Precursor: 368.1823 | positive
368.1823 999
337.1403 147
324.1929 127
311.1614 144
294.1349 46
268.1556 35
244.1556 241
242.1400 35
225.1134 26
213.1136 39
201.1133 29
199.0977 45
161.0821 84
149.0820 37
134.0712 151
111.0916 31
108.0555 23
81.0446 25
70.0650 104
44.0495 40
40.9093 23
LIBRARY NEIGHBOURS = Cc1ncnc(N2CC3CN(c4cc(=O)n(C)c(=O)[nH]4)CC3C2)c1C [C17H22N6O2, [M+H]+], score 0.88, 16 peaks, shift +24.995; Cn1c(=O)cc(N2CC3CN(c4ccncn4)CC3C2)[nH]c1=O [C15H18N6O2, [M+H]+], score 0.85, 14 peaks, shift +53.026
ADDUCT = [M+H]+
NEUTRAL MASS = 367.1757
FORMULA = C18H21N7O2
FRAGMENTS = 337.1403 C17H17N6O2+, 324.1929 C17H22N7+, 244.1556 C13H18N5+, 199.0977 C11H11N4+, 161.0821 C8H9N4+, 134.0712 C7H8N3+, 70.0650 C4H8N+, 44.0495 C2H6N+
GROUPS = pyrrolidine; pyrazole; pyrimidine
SMILES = Cc1cc2c(N3CC4CN(c5cc(=O)n(C)c(=O)[nH]5)CC4C3)nccn2n1
INSTRUMENT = Orbitrap ID-X
COLLISION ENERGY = stepped or merged NCE 20/45/60
